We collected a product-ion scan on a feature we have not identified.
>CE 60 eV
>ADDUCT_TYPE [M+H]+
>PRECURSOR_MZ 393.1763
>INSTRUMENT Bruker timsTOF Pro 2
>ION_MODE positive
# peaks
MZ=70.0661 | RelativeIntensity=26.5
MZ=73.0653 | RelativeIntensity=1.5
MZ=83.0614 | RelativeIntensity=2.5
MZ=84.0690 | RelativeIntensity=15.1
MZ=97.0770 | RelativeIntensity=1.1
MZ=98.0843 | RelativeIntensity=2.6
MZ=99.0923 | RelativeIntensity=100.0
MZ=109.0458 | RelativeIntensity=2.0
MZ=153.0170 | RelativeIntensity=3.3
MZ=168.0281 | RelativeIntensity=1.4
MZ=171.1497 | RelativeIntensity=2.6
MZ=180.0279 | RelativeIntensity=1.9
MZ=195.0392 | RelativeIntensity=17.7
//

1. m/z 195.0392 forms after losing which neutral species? C10H18N2O2
2. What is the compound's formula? C19H25FN4O2S
3. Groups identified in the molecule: amide; alcohol; tertiary amine; benzene ring; piperazine; thiazole; aryl fluoride
4. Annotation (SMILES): c1cc(-c2csc(NC(=O)CN3CCN(C(C)(C)CO)CC3)n2)ccc1F
